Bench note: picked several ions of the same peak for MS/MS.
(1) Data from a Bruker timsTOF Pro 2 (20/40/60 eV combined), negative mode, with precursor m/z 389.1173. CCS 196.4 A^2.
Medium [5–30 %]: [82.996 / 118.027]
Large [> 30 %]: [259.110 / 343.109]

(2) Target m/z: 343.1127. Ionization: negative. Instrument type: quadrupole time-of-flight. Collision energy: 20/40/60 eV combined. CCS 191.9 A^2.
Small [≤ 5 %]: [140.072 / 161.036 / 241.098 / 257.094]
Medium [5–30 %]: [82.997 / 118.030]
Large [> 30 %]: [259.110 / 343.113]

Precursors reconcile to 344.1191 from 389.1173 as [M+HCOO]-; 344.1200 from 343.1127 as [M-H]-.
Q: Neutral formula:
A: C18H20N2O3S
Q: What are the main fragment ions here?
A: from the [M+HCOO]- precursor, 343.109 C18H19N2O3S-; 259.110 C14H15N2O3-; 82.996 C4H3S-
Q: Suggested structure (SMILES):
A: O=C(NC1CCC(O)CC1)c1cccc(NC(=O)c2cccs2)c1
Q: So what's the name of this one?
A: N-{3-[(4-hydroxycyclohexyl)carbamoyl]phenyl}thiophene-2-carboxamide
